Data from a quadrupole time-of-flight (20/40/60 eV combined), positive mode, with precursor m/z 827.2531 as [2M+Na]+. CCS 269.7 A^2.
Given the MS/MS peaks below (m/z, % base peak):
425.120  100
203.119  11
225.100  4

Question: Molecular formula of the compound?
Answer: C20H17F3N4O2
Question: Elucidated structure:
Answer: O=C(N)C1(c2ccccc2)CCN(Cc2nc(-c3cc(F)c(F)c(F)c3)no2)C1
